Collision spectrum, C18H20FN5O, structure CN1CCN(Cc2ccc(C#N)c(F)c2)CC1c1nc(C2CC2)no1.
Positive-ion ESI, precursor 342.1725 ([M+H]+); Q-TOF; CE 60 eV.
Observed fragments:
#Product m/z | rel_int
70.066 | 6
83.061 | 3
97.077 | 3
98.084 | 10
107.029 | 15
134.041 | 100
160.058 | 3
